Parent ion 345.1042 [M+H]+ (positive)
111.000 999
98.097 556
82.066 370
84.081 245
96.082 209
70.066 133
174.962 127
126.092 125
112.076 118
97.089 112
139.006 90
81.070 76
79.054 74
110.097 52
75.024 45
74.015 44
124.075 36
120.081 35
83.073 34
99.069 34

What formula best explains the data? C15H21ClN2O3S
SMILES: CNCC1CCCN(C(=O)CS(=O)(=O)c2ccc(Cl)cc2)C1
Instrument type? Bruker timsTOF Pro 2
Energy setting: 60 eV
Collision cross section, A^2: 175.3
